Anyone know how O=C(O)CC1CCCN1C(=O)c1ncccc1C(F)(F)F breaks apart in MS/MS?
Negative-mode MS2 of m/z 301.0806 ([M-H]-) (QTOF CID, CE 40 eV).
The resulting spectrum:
mz	I %	assignment
146.022	100	C6H3F3N-
126.015	53	C6H2F2N-
106.010	18	C6HFN-
86.004	3	C6N-
160.038	2
